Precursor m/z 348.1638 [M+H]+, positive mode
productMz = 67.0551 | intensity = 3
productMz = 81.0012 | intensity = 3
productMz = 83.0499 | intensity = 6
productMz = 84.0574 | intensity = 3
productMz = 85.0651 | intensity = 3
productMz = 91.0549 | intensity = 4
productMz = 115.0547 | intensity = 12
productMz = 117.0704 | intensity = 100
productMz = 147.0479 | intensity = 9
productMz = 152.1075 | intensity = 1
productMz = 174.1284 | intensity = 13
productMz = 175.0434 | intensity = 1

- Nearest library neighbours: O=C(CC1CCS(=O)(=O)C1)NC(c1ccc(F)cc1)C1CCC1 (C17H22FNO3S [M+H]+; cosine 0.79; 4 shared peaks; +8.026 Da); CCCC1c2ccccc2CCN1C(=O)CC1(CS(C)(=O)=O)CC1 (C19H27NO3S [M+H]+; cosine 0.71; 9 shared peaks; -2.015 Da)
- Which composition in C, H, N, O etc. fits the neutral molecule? C19H25NO3S
- Output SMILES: CS(=O)(=O)CC1(CC(=O)N(C2CC2)C2Cc3ccccc3C2)CC1
- Instrument: Bruker timsTOF Pro 2
- Energy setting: 40 eV
- Collision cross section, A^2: 181.4
